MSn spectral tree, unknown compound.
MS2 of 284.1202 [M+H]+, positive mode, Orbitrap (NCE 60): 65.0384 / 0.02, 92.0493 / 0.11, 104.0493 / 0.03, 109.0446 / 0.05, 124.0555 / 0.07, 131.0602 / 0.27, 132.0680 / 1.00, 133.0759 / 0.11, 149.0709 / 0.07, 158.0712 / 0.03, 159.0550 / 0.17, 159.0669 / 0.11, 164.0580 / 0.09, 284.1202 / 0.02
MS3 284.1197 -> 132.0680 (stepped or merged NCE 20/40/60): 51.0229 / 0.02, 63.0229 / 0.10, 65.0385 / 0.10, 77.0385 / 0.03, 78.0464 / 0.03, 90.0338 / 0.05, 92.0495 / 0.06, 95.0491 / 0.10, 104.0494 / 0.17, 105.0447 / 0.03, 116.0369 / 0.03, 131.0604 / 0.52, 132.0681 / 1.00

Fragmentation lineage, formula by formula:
C16H15FN3O+ -(C8H7FNO)-> C8H8N2+
1. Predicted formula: C16H14FN3O
2. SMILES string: Cc1ccc(F)cc1NC(=O)c1ccc2c(c1)ncn2C
